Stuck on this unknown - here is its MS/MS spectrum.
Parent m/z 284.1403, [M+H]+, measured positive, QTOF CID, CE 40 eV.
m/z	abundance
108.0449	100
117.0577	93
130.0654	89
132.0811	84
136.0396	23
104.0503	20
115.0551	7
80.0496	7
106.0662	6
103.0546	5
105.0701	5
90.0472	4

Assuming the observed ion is [M+H]+, M is 284.1403 - 1.0073 = 283.1330 Da.
Taking C16H17N3O2 from the 20 candidates at 10 ppm (+3.3 ppm error, RDBE 10).
Explaining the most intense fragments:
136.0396 C7H6NO2+, loss of C9H12N2
132.0811 C9H10N+, loss of C7H8N2O2
130.0654 C9H8N+, loss of C7H10N2O2
117.0577 C8H7N+, loss of C8H11N2O2
115.0551 C9H7+, loss of C7H11N3O2
108.0449 C6H6NO+, loss of C10H12N2O
104.0503 C7H6N+, loss of C9H12N2O2
Top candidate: 6-hydroxy-4-methyl-N-{[1-(pyridin-4-yl)cyclopropyl]methyl}pyridine-2-carboxamide, C16H17N3O2, SMILES c1c(C)cc(C(=O)NCC2(c3ccncc3)CC2)nc1O
